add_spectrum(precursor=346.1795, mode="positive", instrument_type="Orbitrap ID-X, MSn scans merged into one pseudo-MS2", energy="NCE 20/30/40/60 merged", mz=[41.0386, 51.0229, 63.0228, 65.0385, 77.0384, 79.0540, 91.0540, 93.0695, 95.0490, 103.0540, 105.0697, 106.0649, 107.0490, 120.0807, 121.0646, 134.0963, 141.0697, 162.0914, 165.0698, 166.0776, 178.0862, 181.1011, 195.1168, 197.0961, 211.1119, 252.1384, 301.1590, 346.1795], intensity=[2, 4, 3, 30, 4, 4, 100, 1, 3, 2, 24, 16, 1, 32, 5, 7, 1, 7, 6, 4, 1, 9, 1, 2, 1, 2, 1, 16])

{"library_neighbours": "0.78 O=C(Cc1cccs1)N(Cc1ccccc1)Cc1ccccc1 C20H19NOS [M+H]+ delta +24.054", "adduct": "[M+H]+", "formula": "C23H23NO2", "diagnostic_ions": "91.0540 = benzyl/tropylium; 77.0384 = phenyl", "groups": "amide; benzene ring", "smiles": "CC(Oc1ccccc1)C(=O)N(Cc1ccccc1)Cc1ccccc1", "name": "N,N-dibenzyl-2-phenoxypropanamide"}
